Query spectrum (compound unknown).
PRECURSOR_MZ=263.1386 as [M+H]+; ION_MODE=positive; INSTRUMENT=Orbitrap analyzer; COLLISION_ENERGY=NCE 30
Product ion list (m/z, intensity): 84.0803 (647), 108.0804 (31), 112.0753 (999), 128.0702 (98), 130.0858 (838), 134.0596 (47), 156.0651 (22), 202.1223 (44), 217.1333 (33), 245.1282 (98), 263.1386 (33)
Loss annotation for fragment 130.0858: C8H7NO. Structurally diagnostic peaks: 84.0803 = tetrahydropyridinium (piperidine type). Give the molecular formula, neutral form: C14H18N2O3. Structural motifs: carboxylic acid, urea, benzene ring, piperidine. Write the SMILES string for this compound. Cc1cccc(NC(=O)N2CCCC(C(=O)O)C2)c1.
